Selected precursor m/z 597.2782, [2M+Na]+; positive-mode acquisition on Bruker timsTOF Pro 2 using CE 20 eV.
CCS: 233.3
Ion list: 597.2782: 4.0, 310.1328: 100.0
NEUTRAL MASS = 287.1434
FORMULA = C16H18FN3O
PRECURSOR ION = C32H36F2N6NaO2+
